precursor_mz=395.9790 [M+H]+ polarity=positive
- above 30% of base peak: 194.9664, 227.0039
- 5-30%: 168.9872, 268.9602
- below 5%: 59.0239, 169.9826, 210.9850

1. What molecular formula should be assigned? C16H11Cl2N3OS2
2. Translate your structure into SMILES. Clc1c(C(=O)NNC(=S)Nc2ccc(Cl)cc2)sc2ccccc12
3. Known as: 1-[(3-chloro-1-benzothiophene-2-carbonyl)amino]-3-(4-chlorophenyl)thiourea
4. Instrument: Orbitrap ID-X
5. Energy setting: NCE 20
